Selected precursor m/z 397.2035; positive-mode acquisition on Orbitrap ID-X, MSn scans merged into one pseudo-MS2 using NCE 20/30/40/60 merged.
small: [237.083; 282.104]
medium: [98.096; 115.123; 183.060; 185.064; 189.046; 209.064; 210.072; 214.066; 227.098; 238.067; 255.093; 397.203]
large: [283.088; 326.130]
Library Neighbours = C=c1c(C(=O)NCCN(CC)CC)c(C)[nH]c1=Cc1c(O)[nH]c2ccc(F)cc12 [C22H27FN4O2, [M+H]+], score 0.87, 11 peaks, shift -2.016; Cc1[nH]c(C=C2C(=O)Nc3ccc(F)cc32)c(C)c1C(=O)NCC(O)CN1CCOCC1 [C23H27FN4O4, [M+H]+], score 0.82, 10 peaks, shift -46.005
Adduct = [M+H]+
Formula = C22H25FN4O2
